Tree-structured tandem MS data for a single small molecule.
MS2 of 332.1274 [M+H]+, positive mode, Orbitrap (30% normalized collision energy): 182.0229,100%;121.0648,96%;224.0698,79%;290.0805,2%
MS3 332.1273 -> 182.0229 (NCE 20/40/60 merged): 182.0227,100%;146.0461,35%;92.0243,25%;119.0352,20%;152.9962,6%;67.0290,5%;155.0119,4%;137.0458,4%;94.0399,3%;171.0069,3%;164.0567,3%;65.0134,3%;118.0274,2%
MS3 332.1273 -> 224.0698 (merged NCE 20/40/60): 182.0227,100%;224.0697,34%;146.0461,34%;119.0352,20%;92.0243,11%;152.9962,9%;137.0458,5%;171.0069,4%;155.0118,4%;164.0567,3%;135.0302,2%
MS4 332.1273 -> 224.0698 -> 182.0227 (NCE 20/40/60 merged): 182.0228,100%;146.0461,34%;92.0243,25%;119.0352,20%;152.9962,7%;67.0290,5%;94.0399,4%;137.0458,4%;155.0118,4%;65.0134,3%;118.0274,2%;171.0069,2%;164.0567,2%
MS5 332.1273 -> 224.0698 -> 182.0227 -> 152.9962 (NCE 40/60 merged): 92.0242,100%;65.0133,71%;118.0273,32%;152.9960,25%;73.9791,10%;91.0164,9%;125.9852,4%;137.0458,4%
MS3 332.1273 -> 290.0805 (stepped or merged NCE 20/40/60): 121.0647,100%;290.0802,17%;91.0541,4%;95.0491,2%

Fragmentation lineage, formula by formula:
C16H19ClN5O+ -(C10H14O)-> C6H5ClN5+
C16H19ClN5O+ -(C7H8O)-> C9H11ClN5+ -(C3H6)-> C6H5ClN5+ -(CH3N)-> C5H2ClN4+
C16H19ClN5O+ -(C3H6)-> C13H13ClN5O+
- Which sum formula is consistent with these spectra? C16H18ClN5O
- Candidate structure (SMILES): COc1ccc(CNc2nc(Cl)nc3c2ncn3C(C)C)cc1
